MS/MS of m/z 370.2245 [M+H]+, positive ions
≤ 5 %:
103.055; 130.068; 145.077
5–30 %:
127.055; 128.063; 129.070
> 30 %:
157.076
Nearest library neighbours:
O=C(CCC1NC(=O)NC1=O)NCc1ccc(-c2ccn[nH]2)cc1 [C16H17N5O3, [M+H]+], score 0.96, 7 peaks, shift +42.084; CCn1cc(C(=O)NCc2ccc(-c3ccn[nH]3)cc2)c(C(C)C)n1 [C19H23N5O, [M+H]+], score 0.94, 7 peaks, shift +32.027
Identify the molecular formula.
C20H27N5O2
Precursor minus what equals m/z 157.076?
C10H19N3O2
Assigned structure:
O=C(CCNC(=O)NC1CCCCC1)NCc1ccc(-c2ccn[nH]2)cc1
Instrument:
Bruker timsTOF Pro 2
Collision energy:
60 eV
Collision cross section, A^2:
185.2
